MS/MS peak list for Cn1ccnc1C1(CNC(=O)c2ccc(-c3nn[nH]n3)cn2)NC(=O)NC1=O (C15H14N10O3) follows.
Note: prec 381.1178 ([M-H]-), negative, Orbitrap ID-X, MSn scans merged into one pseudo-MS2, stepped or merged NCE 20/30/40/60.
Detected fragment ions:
(41.9983, 74)
(78.0349, 20)
(92.0254, 21)
(96.0455, 20)
(133.0407, 100)
(179.0571, 58)
(282.0996, 24)
(325.1048, 20)
